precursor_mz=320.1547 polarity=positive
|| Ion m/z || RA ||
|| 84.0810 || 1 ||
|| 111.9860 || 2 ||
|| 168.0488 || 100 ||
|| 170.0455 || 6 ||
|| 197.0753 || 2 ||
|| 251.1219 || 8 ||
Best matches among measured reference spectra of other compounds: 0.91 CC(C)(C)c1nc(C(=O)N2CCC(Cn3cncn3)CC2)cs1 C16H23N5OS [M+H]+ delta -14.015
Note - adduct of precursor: [M+H]+
Suggest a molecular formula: C15H21N5OS
Substructure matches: amide, piperidine, thiazole
Proposed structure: n1cncn1C1CCCN(C(=O)c2csc(C(C)(C)C)n2)C1
Instrument: Bruker timsTOF Pro 2
Which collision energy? 40 eV
Collision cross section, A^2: 175.0
